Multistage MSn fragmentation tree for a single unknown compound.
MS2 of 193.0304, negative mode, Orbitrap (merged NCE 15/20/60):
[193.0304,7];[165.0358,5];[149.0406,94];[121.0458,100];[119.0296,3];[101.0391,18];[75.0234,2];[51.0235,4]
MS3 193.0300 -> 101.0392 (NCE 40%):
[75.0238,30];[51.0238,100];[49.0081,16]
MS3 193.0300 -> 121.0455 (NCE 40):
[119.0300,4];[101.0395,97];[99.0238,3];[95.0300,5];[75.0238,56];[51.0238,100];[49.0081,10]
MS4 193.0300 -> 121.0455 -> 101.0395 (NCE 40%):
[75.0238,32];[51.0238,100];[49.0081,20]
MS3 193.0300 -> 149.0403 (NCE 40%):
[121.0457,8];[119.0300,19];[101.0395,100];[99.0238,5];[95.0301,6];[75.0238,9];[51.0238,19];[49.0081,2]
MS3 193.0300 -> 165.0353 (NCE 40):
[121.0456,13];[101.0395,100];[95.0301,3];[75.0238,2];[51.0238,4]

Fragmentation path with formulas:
C10H6FO3- -(C2HFO3)-> C8H5-
C10H6FO3- -(C2O3)-> C8H6F- -(FH)-> C8H5-
C10H6FO3- -(CO2)-> C9H6FO-
C10H6FO3- -(CO)-> C9H6FO2-
Adduct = [M-H]-
Formula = C10H7FO3
Smiles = Cc1c(C(=O)O)oc2c(F)cccc12
